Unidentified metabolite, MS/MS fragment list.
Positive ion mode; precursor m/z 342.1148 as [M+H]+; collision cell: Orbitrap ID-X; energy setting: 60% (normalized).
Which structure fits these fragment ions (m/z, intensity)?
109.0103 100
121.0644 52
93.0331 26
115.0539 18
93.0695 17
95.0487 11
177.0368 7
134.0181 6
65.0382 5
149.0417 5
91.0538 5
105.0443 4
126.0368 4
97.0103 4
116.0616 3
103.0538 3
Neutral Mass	341.1086
Precursor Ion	C19H20NO3S+
Formula	C19H19NO3S
Groups	amide, benzene ring, furan, thiophene
Smiles	CC(Oc1ccccc1)C(=O)NCC(c1ccsc1)c1ccco1
